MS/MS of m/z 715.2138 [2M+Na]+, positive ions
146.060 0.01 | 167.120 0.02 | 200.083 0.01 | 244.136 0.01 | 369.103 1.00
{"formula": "C18H16F2N2O3", "smiles": "O=C1CCN(C(=O)c2ccc(Oc3ccc(F)cc3F)cc2)CCN1", "instrument": "Bruker timsTOF Pro 2", "collision_energy": "60 eV", "ccs": "262.8"}
